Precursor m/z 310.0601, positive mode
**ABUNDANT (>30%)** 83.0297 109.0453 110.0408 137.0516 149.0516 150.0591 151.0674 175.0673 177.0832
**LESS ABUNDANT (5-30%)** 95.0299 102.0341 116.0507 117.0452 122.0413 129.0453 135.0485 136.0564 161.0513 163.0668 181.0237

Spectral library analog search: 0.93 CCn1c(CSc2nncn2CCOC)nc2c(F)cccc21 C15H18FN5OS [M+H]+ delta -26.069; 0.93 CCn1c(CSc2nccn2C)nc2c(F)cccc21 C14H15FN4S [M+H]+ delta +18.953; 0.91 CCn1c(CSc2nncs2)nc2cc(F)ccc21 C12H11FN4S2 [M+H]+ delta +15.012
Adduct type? [M+H]+
Neutral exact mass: 309.0518
Formula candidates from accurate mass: C9H19ClF2NO2PS (-0.8 ppm), C11H17ClFN3S2 (-2.7 ppm), C12H12FN5S2 (+3.3 ppm), C7H14ClF2N3O6 (-3.5 ppm), C10H9FN7O2P (-3.6 ppm); 67 CHNOPSFCl formulas within 10 ppm
What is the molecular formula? C12H12FN5S2
Precursor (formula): C12H13FN5S2+
Key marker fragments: 109.0453 = fluorobenzyl
Give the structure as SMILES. CCn1c(CSc2nnc(N)s2)nc2c(F)cccc21
Instrument: Bruker timsTOF Pro 2
CE: 60 eV
Collision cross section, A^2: 165.3
